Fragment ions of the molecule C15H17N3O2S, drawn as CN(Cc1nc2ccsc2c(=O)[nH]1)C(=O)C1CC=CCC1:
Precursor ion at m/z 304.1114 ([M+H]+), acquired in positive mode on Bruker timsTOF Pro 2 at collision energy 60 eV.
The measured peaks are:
77.039 : 10
79.054 : 47
81.070 : 59
98.006 : 6
110.006 : 8
126.001 : 27
135.002 : 17
135.985 : 19
138.001 : 11
153.013 : 100
165.011 : 3
CCS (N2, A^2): 169.8
